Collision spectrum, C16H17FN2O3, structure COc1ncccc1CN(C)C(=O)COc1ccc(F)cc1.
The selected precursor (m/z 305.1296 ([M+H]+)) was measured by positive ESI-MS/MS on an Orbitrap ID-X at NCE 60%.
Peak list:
TALL [over 30%]: 110.0596	122.0597 | MEDIUM [5 to 30%]: 65.0382	92.0491	93.0569	94.0647	105.0569	108.0440	123.0675	137.0706	150.0547	151.0863	163.0864 | SHORT [up to 5%]: 80.0490	96.0439	97.0443	104.0491	120.0441	125.0394	165.1022
